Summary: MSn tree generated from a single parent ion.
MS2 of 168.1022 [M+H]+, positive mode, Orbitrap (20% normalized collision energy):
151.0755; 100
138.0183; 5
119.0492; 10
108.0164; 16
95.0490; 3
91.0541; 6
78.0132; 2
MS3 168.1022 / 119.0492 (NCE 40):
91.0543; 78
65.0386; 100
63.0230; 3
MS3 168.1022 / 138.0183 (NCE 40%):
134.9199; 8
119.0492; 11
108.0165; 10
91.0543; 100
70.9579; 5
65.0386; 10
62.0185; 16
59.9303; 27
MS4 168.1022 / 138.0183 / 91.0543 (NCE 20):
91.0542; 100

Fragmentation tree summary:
C9H14NO2+, minus CH7NO gives C8H7O+
- Neutral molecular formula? C9H13NO2
- Any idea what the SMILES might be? COc1cc(CCN)ccc1O
- Proper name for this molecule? 4-(2-Aminoethyl)-2-methoxyphenol
- source_family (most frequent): Cactaceae
